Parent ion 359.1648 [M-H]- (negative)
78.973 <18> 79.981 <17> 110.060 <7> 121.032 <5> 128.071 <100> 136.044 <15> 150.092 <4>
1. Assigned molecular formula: C16H28N2O5S
2. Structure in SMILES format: CCCCS(=O)(=O)N1CCC(C(=O)N2CCCCC2C(=O)O)CC1
3. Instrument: Bruker timsTOF Pro 2
4. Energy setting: 60 eV
5. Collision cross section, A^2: 206.1
